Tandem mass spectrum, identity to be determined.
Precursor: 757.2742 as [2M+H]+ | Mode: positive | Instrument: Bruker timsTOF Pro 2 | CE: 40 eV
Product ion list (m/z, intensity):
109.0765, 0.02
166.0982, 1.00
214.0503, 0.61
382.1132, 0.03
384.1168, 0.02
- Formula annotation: C20H18N4O4
- Suggested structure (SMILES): CNC(=O)Nc1ccc(NC(=O)c2ccccc2NC(=O)c2ccco2)cc1
